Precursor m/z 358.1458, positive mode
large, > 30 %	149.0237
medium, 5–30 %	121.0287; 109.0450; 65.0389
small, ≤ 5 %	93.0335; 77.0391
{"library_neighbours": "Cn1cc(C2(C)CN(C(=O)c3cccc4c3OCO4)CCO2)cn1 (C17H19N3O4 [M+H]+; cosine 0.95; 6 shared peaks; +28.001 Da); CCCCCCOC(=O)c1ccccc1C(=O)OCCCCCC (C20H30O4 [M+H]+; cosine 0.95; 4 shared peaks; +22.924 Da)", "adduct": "[M+H]+", "neutral_mass": "357.1376", "formula": "C20H20FNO4", "smiles": "c12c(cccc1C(=O)N1CCC(CO)(Cc3ccc(F)cc3)C1)OCO2", "name": "[1-(1,3-dioxaindane-4-carbonyl)-3-[(4-fluorophenyl)methyl]pyrrolidin-3-yl]methanol", "instrument": "Bruker timsTOF Pro 2", "collision_energy": "60 eV", "ccs": "175.2"}
